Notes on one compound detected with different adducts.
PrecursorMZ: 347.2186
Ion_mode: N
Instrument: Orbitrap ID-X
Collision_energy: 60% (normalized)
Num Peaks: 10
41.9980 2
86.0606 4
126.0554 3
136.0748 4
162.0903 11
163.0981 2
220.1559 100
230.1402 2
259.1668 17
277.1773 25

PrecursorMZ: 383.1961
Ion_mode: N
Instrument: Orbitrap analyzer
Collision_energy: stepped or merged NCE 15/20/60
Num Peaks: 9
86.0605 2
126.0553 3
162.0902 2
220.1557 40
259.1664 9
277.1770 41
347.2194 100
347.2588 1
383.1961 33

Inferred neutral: 348.2259 from 347.2186 as [M-H]-, 348.2267 from 383.1961 as [M+Cl]-
Formula: C17H28N6O2
Fragments: from the [M-H]- precursor, 277.1773 C13H21N6O-; 259.1668 C13H19N6-; 220.1559 C11H18N5-; 162.0903 C8H10N4-; 136.0748 C6H8N4-
Smiles: CCCC(=O)NCC(=O)Nc1c(C)nc(N2CCN(C)CC2)nc1C
